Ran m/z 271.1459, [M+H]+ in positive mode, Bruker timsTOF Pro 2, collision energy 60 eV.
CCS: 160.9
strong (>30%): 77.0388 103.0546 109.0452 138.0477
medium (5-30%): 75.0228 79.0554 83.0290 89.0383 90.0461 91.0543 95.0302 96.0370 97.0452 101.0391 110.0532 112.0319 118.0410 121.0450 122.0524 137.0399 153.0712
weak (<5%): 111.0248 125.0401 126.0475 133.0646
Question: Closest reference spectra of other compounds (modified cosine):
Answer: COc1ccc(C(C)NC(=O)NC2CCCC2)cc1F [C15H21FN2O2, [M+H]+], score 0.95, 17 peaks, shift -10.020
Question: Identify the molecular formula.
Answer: C13H19FN2O3
Question: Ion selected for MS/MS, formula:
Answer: C13H20FN2O3+
Question: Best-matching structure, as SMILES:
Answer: COc1ccc(C(C)NC(=O)NCC(C)O)cc1F
